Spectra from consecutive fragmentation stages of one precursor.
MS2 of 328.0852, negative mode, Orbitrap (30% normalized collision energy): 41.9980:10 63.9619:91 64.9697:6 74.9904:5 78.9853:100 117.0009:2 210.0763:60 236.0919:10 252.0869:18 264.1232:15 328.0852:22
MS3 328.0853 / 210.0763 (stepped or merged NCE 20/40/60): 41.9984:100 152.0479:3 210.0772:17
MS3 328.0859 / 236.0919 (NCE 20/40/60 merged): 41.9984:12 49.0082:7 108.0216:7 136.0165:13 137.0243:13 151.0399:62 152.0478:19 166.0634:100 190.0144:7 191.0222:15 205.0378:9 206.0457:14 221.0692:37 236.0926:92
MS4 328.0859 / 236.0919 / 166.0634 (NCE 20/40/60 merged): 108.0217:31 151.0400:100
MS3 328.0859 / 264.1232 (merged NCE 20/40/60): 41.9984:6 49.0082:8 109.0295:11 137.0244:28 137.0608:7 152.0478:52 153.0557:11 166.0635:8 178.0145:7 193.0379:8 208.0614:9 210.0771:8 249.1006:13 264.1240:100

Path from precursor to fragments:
C14H18NO6S-, minus C4H6O2S gives C10H12NO4-
C14H18NO6S-, minus C2H4O2S gives C12H14NO4-, minus C3H4NO gives C9H10O3-
C14H18NO6S-, minus O2S gives C14H18NO4-
{"adduct": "[M-H]-", "formula": "C14H19NO6S", "smiles": "COc1cc(C(=O)NC2CCS(=O)(=O)C2)cc(OC)c1OC"}
